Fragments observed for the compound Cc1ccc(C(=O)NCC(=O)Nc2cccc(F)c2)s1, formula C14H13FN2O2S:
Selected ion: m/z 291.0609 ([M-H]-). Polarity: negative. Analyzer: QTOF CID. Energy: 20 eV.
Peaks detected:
97.012 <0.02>(C5H5S-) 110.042 <0.19>(C6H5FN-)
136.023 <0.02>(C7H6NS-) 165.047 <0.10>(C8H6FN2O-)
180.012 <0.40>(C8H6NO2S-) 193.042 <1.00>(C9H6FN2O2-)
291.061 <0.48>(C14H12FN2O2S-)
CCS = 169.8
